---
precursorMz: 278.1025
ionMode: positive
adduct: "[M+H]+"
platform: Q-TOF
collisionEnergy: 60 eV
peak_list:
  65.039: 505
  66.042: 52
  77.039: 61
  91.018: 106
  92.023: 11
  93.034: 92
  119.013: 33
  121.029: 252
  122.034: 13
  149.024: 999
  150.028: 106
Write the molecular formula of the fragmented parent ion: C14H16NO5+
Which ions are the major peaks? 149.024 C8H5O3+; 121.029 C7H5O2+; 119.013 C7H3O2+; 93.034 C6H5O+; 91.018 C6H3O+; 77.039 C6H5+; 65.039 C5H5+
Composition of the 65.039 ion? C5H5+
Molecular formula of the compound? C14H15NO5
What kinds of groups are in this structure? carboxylic acid, amide, benzene ring, piperidine
Write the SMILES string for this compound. O=C(O)C1CCCN(C(=O)c2cccc3c2OCO3)C1
Known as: 1-(1,3-dioxaindane-4-carbonyl)piperidine-3-carboxylic acid
